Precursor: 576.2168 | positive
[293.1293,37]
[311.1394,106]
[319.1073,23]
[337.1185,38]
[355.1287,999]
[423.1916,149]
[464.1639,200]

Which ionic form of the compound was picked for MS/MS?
[M+H]+
Q: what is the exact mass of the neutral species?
575.2090
Candidate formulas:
C25H38ClF4NO5S (0.0 ppm), C31H33N3O6S (+0.9 ppm), C27H32F3N7S2 (-3.0 ppm); 265 CHNOPSFCl formulas within 5 ppm
Suggest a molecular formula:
C31H33N3O6S
What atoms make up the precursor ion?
C31H34N3O6S+
Write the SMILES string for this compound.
O=S(=O)(NC(=O)c1ccc(Cc2cn(C)c3ccc(NC(=O)OC4CCCC4)cc23)c(OC)c1)c1ccccc1C
What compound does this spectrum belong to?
zafirlukast
Which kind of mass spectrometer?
Orbitrap ID-X
Collision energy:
NCE 15%
